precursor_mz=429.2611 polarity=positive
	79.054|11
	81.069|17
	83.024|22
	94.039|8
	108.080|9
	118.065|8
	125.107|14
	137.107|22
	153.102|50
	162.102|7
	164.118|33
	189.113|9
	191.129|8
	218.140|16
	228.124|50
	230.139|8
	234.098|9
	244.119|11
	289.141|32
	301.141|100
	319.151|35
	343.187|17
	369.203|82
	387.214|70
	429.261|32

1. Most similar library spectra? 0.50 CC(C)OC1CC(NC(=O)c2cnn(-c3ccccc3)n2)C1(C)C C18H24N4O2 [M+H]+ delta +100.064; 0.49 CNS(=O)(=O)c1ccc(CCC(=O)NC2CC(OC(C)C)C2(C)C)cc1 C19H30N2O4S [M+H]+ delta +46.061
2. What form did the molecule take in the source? [M+H]+
3. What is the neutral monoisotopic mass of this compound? 428.2536
4. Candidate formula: C22H32N6O3
5. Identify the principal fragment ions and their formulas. 387.214 C19H27N6O3+, 369.203 C19H25N6O2+, 343.187 C17H23N6O2+, 301.141 C14H17N6O2+, 289.141 C13H17N6O2+
6. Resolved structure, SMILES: CCc1cc(CC)n(-c2nc3c(c(=O)n(CC(=O)C(C)(C)C)c(=O)n3C)n2C(C)C)n1
7. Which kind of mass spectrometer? Orbitrap ID-X
8. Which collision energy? stepped or merged NCE 20/30/60
